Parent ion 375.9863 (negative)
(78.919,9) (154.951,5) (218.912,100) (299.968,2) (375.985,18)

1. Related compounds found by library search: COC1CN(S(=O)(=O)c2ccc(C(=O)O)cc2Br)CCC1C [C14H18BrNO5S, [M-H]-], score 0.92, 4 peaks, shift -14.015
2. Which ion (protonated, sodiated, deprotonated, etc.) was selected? [M-H]-
3. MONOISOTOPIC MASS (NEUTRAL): 376.9933
4. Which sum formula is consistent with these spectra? C13H16BrNO5S
5. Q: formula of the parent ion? C13H15BrNO5S-
6. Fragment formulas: 218.912 C6H4BrO2S-, 154.951 C6H4Br-, 78.919 Br-
7. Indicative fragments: 78.919 = bromide
8. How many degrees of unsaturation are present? 6
9. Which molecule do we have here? 1-(4-bromobenzenesulfonyl)-2-(methoxymethyl)pyrrolidine-2-carboxylic acid
10. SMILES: COCC1(C(=O)O)CCCN1S(=O)(=O)c1ccc(Br)cc1
11. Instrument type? Bruker timsTOF Pro 2
12. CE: 20 eV
13. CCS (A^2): 172.4
